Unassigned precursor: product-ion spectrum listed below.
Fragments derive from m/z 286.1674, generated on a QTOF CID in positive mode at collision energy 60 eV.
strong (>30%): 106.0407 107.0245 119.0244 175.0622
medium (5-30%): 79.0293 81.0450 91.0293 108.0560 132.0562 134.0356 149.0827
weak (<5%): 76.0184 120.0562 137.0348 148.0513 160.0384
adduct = [M+H]+
formula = C15H19N5O
smiles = Cc1nc2ccc(NC(=O)NCC3(C4CC4)CC3)cn2n1
